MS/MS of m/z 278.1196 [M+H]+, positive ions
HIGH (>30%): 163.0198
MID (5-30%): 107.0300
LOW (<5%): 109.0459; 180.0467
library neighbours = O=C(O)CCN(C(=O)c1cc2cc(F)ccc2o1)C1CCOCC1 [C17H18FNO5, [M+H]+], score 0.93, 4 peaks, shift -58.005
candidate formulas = C15H16FNO3 (+3.3 ppm), C9H18F3NO5 (-5.0 ppm), C8H19N7S2 (-7.3 ppm); 22 CHNOPSFCl formulas within 10 ppm
formula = C15H16FNO3
smiles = COC1(CNC(=O)c2cc3cc(F)ccc3o2)CCC1
instrument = Bruker timsTOF Pro 2
collision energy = 40 eV
ccs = 163.4
